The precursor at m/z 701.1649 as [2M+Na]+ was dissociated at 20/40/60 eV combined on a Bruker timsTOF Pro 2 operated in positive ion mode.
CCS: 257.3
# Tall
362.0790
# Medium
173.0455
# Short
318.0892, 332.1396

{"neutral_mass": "339.0889", "formula": "C14H17N3O5S"}
